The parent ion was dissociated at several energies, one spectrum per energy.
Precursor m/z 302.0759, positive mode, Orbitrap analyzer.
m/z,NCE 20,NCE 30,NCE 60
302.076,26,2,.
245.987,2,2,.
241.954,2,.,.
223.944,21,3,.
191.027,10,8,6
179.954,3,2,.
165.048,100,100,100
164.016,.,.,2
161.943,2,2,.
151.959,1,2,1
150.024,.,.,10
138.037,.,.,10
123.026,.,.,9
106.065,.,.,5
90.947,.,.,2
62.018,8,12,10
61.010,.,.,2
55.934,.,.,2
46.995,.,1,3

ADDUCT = [M+H]+
FRAGMENTS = 165.048 C8H9N2S+
FORMULA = C15H12FN3OS
NAME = 1-(4-fluorophenyl)-3-(6-methyl-1,3-benzothiazol-2-yl)urea
SMILES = Cc1ccc2nc(NC(=O)Nc3ccc(F)cc3)sc2c1
